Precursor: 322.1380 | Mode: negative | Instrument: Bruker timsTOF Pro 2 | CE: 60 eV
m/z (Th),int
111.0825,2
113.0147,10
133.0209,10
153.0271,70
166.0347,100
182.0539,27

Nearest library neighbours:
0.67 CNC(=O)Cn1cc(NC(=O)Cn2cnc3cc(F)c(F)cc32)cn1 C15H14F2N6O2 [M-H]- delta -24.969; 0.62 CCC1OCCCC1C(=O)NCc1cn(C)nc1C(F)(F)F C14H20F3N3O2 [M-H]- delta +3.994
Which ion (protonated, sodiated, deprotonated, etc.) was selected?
[M-H]-
Provide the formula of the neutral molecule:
C16H19F2N3O2
Connectivity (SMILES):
Fc1ccc2[nH]c(CNC(=O)C(O)C3CCCCC3)nc2c1F
Which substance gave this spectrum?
2-cyclohexyl-N-[(4,5-difluoro-1H-1,3-benzodiazol-2-yl)methyl]-2-hydroxyacetamide
